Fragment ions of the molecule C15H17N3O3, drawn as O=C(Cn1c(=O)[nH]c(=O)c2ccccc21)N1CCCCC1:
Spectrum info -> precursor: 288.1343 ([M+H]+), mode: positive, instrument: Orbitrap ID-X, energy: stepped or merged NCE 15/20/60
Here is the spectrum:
{86.096, 100} [C5H12N+]
{132.044, 84}
{150.055, 20}
{175.050, 28} [C9H7N2O2+]
{203.045, 35} [C10H7N2O3+]
